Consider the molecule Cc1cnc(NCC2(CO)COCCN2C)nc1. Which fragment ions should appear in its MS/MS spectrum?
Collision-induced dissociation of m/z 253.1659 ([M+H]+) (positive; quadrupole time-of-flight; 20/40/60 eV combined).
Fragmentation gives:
72.0808 19
88.0758 26
93.0451 27
114.0917 32
122.0718 41
126.0917 42
144.1024 100
148.0874 22
160.0872 12
178.0974 12
235.1557 46
253.1666 89
Ion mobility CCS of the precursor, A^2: 155.0
